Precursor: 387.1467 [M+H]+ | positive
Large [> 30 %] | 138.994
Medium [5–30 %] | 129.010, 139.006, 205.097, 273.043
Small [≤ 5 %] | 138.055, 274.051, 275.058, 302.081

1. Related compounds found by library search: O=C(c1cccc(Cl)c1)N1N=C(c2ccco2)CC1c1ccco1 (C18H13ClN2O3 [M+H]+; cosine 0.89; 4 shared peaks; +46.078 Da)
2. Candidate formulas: C21H23ClN2O3 (-0.8 ppm), C15H23F4N2O3P (+3.1 ppm), C16H26ClF3N2OS (-3.2 ppm), C14H19F5N4O3 (+4.4 ppm); 59 CHNOPSFCl formulas within 5 ppm
3. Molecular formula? C21H23ClN2O3
4. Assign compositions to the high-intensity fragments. 273.043 C14H10ClN2O2+, 205.097 C11H13N2O2+, 138.994 C7H4ClO+
5. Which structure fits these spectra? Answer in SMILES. c1(C(=O)Nc2ccc3c(c2)N(CCC)C(=O)C(C)(C)CO3)ccc(Cl)cc1
6. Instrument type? Orbitrap ID-X
7. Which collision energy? NCE 60%
